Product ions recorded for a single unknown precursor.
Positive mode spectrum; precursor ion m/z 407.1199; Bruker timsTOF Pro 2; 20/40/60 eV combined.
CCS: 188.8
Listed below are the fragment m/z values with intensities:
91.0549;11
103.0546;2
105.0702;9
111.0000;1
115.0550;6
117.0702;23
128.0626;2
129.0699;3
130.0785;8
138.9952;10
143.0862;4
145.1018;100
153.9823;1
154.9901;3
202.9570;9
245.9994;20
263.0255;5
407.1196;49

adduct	[M+H]+
precursor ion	C20H24ClN2O3S+
formula	C20H23ClN2O3S
rdbe	10
groups	amide, sulfonamide, benzene ring, aryl chloride
smiles	c1cccc2c1C(CNC(=O)c1cc(S(=O)(=O)N(C)C)ccc1Cl)CCC2
